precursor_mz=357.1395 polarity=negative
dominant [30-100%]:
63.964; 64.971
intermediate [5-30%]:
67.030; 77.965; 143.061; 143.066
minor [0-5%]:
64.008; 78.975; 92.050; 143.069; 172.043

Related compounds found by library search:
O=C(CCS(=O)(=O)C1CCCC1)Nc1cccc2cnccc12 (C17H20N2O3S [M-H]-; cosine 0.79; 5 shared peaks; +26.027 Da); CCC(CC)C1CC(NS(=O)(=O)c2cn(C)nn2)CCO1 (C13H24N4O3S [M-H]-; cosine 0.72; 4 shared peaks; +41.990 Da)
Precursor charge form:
[M-H]-
Monoisotopic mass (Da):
358.1463
Best-fit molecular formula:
C18H22N4O2S
List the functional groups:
nitrile, sulfonamide, benzene ring, pyrazole
Which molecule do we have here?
1-(1-cyanocyclopentyl)-N-{1-[3-(1H-pyrazol-1-yl)phenyl]ethyl}methanesulfonamide
Please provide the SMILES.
CC(NS(=O)(=O)CC1(C#N)CCCC1)c1cccc(-n2cccn2)c1
Instrument:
Bruker timsTOF Pro 2
CE:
60 eV
CCS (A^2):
187.5
